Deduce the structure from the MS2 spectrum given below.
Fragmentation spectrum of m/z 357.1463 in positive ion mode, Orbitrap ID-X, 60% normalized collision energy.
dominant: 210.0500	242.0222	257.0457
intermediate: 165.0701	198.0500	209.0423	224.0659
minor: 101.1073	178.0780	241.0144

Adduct [M+H]+ -> M = 357.1463 - 1.0073 = 356.1390 Da
How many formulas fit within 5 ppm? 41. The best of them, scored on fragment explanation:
C20H16N6O +1.3 ppm, 33%
C14H23F3N2O3S +2.5 ppm, 44%
C20H24N2S2 +2.6 ppm, 100%
C9H19ClF2N10O -2.7 ppm, 55%
C12H20N8O3S +3.1 ppm, 95%
Since C20H24N2S2 explains more fragment intensity than any rival, it was chosen (+2.6 ppm, RDBE 10).
Main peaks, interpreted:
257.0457 C15H13S2+, loss of C5H12N2
242.0222 C14H10S2+, loss of C6H15N2
210.0500 C14H10S+, loss of C6H15N2S
209.0423 C14H9S+, loss of C6H16N2S
198.0500 C13H10S+, loss of C7H15N2S
Structural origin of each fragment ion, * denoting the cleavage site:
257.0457 *C1Cc2ccccc2Sc2ccc(SC)cc21
242.0222 *Sc1ccc2c(c1)C(*)Cc1ccccc1S2
210.0500 *c1ccc2c(c1)C(*)Cc1ccccc1S2
209.0423 *c1ccc2c(c1)C(*)Cc1ccccc1S2
Compound: CSc1ccc2c(c1)C(N1CCN(C)CC1)Cc1ccccc1S2; Formula: C20H24N2S2
To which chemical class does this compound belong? Benzothiepins / Dibenzothiepins
